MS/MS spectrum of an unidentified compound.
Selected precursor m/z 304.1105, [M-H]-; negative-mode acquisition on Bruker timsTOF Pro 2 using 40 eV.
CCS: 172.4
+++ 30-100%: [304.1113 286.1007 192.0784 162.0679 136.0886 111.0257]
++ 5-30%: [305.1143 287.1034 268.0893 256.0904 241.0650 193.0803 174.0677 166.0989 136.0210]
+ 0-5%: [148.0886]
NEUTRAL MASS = 305.1176
PRECURSOR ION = C15H15FN3O3-
FRAGMENTS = 286.1007 C15H13FN3O2-; 256.0904 C14H11FN3O-; 192.0784 C9H10N3O2-; 174.0677 C9H8N3O-; 166.0989 C8H12N3O-; 136.0886 C7H10N3-; 136.0210 C7H3FNO-; 111.0257 C6H4FO-
FORMULA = C15H16FN3O3
GROUPS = amide; phenol; benzene ring; pyrazole; aryl fluoride
SMILES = O=C(Nc1cc(C2CCOCC2)[nH]n1)c1cc(F)ccc1O
